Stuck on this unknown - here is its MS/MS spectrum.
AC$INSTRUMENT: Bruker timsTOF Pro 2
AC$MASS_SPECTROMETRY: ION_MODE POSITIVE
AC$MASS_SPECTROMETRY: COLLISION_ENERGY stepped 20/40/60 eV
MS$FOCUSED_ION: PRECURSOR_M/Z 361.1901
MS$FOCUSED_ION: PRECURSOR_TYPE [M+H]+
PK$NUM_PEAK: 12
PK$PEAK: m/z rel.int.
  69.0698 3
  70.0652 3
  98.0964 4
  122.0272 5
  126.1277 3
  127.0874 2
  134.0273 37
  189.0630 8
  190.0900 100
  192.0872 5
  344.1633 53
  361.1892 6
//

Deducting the [M+H]+ adduct from the precursor gives 361.1901 - 1.0073 = 360.1828 Da.
formula_candidates=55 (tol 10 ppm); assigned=C15H28N4O4S; error=-0.8 ppm; rdbe=4
Product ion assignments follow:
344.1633 C15H26N3O4S+, loss of ammonia (H3N)
190.0900 C8H16NO2S+, loss of C7H13N3O2
134.0273 C4H8NO2S+, loss of C11H21N3O2
122.0272 C3H8NO2S+, loss of C12H21N3O2
98.0964 C6H12N+, loss of C9H17N3O4S
Matched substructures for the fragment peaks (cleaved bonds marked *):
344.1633 *C(=O)NC1CCN(C(=O)C(CCCC)N2CCCS2(=O)=O)CC1
190.0900 *C(CCCC)N1CCCS1(=O)=O
134.0273 *C(*)N1CCCS1(=O)=O
122.0272 *N1CCCS1(=O)=O
The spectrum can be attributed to {1-[2-(1,1-dioxo-1lambda6,2-thiazolidin-2-yl)hexanoyl]piperidin-4-yl}urea, C15H28N4O4S, CCCCC(C(=O)N1CCC(NC(N)=O)CC1)N1CCCS1(=O)=O.
Note: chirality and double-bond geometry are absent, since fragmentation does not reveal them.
